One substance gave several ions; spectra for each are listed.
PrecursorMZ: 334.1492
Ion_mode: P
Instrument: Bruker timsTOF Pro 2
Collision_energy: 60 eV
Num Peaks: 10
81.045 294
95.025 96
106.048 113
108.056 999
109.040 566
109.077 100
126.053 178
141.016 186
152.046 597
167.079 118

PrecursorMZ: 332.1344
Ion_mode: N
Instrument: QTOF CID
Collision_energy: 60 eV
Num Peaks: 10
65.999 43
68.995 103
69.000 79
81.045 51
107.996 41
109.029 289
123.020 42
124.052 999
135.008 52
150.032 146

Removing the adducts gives 333.1419 from 334.1492 as [M+H]+, 333.1417 from 332.1344 as [M-H]-.
formula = C13H18F3N5O2
fragments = from the [M-H]- precursor, 150.032 C6H4N3O2-, 124.052 C5H6N3O-, 81.045 C4H5N2-, 68.995 CF3-, 65.999 C3NO-
smiles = COc1nccc(NC(=O)N2CCN(CC(F)(F)F)C(C)C2)n1
